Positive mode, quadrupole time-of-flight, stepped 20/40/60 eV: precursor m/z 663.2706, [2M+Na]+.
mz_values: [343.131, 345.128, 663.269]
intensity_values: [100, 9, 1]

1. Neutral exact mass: 320.1404
2. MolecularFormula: C16H21ClN4O
